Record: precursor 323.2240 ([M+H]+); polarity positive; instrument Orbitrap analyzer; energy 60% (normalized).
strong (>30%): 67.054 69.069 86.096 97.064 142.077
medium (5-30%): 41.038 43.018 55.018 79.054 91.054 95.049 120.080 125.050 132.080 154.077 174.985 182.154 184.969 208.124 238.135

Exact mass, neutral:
322.2169
Molecular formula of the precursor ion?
C17H28FN4O+
Label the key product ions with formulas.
142.077 C6H9FN3+; 97.064 C6H9O+; 86.096 C5H12N+; 69.069 C5H9+; 67.054 C5H7+
What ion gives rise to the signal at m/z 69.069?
C5H9+
From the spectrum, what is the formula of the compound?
C17H27FN4O
Which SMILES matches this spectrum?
C1COCCC1(CNc1nc(C)nc(C)c1F)N1CCCCC1
